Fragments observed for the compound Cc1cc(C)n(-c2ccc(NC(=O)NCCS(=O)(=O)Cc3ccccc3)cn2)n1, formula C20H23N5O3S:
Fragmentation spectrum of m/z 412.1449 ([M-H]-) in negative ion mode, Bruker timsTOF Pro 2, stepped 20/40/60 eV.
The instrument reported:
**+++, 30-100%** 187.099 [C10H11N4-] 224.039 [C10H10NO3S-]
**++, 5-30%** 155.017 [C7H7O2S-] 172.075 230.105 [C11H12N5O-]
**+, 0-5%** 63.962 [O2S-] 107.048 146.071 [C8H8N3-]
